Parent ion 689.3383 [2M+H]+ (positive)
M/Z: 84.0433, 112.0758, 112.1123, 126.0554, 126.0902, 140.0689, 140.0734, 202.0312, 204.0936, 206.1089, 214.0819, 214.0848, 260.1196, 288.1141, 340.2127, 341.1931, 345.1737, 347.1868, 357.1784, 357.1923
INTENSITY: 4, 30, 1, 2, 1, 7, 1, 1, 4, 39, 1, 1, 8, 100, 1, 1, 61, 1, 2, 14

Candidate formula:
C18H21FN4O2
Annotate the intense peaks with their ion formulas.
288.1141 C15H15FN3O2+, 260.1196 C14H15FN3O+, 206.1089 C11H13FN3+, 112.0758 C6H10NO+, 84.0433 C4H6NO+
Hydrogen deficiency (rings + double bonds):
10
Report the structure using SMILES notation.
CCN1CC(C(=O)N2CCN(c3ccc(C#N)cc3F)CC2)CC1=O
Instrument:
Bruker timsTOF Pro 2
CE:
60 eV
Collision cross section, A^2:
261.7
